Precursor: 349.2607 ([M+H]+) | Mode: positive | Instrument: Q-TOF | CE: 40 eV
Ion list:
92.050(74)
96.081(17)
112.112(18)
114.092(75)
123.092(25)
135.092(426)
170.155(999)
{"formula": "C19H32N4O2", "smiles": "c1cnc(N(C)C)c(CNC(=O)C(C(C)C)N2CC(C)OC(C)C2)c1"}
